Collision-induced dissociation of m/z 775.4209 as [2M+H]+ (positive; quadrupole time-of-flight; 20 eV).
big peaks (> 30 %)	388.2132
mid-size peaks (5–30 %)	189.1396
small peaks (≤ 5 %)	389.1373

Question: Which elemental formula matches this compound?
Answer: C23H25N5O
Question: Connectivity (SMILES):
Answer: Cc1c(NC(=O)N2CCCN3c4ccccc4CC3C2)cnn1-c1ccccc1
